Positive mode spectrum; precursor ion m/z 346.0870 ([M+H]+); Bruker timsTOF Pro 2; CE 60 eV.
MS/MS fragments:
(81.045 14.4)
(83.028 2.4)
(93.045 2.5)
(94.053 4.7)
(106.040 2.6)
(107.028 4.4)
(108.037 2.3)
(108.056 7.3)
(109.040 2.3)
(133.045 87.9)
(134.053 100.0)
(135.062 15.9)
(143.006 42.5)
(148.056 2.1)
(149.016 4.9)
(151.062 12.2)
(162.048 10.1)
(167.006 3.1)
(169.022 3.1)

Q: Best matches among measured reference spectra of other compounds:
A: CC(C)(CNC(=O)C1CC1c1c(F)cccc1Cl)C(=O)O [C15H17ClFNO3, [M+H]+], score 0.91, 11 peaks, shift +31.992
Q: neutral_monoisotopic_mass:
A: 345.0793
Q: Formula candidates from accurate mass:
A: C16H13ClFN5O (+1.3 ppm), C14H9F2N7O2 (+3.3 ppm), C13H23Cl2FNO2P (-8.8 ppm), C17H16NO5P (+9.0 ppm); 91 CHNOPSFCl formulas within 10 ppm
Q: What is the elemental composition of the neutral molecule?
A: C16H13ClFN5O
Q: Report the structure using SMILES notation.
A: CNc1cc(-c2noc(C3CC3c3c(F)cccc3Cl)n2)ncn1
